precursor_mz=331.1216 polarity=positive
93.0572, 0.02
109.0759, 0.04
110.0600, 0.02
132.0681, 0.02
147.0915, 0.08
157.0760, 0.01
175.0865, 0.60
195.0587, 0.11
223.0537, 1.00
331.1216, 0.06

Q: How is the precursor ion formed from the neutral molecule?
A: [M+H]+
Q: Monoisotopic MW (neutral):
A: 330.1150
Q: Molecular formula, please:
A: C16H18N4O2S
Q: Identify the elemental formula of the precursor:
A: C16H19N4O2S+
Q: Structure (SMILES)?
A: Cc1nc2n(c(=O)c1C)C(CC(=O)NCc1ccccn1)CS2
Q: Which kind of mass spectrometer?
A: Orbitrap ID-X
Q: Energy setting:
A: NCE 30
